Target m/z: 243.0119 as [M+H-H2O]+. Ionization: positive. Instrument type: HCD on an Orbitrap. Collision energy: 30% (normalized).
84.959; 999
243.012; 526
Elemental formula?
C9H13BrN2O2
Precursor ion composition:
C9H12BrN2O+
How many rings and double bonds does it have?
4
